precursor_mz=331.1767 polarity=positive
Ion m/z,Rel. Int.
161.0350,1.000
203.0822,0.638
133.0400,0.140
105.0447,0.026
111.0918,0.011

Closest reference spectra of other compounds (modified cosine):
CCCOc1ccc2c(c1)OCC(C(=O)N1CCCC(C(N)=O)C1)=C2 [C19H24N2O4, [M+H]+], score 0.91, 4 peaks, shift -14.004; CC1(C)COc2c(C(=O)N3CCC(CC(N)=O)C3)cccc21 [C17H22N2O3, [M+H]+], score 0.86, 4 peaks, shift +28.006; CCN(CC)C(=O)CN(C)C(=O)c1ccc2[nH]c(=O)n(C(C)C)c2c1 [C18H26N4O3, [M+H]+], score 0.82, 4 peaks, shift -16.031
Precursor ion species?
[M+H]+
Monoisotopic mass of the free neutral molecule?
330.1692
Formula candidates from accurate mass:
C9H24ClFN8O2 (-0.2 ppm), C17H22N4O3 (+0.7 ppm), C12H28F2N4S2 (-8.8 ppm); 40 CHNOPSFCl formulas within 10 ppm
Based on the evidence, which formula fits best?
C17H22N4O3
Substructures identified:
amide; benzene ring; imidazole
So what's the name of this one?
rac-N-[(1R,3S)-3-carbamoylcyclopentyl]-2-oxo-3-(propan-2-yl)-2,3-dihydro-1H-1,3-benzodiazole-5-carboxamide
What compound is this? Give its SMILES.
CC(C)n1c(=O)[nH]c2ccc(C(=O)NC3CCC(C(N)=O)C3)cc21
MS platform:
Bruker timsTOF Pro 2
CE:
40 eV
CCS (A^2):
183.3
